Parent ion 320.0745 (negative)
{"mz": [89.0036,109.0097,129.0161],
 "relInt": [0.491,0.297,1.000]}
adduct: [M-H]-
neutral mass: 321.0813
candidate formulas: C16H13F2NO4 (+1.6 ppm), C7H12F5N7S (+7.1 ppm), C14H13ClFN5O (+7.8 ppm); 71 CHNOPSFCl formulas within 10 ppm
formula: C16H13F2NO4
name: 3-{[2-(2,4-difluorophenoxy)ethyl]carbamoyl}benzoic acid
smiles: O=C(O)c1cccc(C(=O)NCCOc2ccc(F)cc2F)c1
instrument: Bruker timsTOF Pro 2
collision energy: 60 eV
ccs: 172.0
